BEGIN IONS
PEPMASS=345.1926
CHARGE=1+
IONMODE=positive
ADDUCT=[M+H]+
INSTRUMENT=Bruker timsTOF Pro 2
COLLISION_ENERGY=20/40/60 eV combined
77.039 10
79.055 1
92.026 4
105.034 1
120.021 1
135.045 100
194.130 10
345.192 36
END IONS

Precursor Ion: C18H25N4O3+
Diagnostic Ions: 135.045 = methylenedioxybenzyl or methoxybenzoyl, 77.039 = phenyl
Formula: C18H24N4O3
Groups: amide; methoxy; benzene ring
Smiles: COc1ccccc1C(=O)NC1CCCCC1Cc1n[nH]c(=O)n1C
